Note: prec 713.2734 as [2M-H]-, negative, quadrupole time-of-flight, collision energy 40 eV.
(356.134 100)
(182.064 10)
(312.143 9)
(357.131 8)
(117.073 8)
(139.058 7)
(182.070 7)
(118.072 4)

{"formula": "C20H23NO3S", "precursor_ion": "C40H45N2O6S2-", "fragments": "312.143 C19H22NOS-; 182.064 C9H12NOS-; 139.058 C8H11S-", "smiles": "CCCc1cc(C(=O)N2CC(C(=O)O)C(c3ccccc3)C2)sc1C"}
